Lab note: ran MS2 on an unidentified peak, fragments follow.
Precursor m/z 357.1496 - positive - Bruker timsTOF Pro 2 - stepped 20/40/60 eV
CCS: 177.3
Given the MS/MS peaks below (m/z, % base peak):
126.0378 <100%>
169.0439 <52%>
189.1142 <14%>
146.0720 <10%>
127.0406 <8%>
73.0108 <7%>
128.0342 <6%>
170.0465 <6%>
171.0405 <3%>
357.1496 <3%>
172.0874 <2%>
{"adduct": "[M+H]+", "formula": "C17H20N6OS", "smiles": "Cc1csc(C(C)NC(=O)N2CCN(c3ccc(C#N)cn3)CC2)n1"}
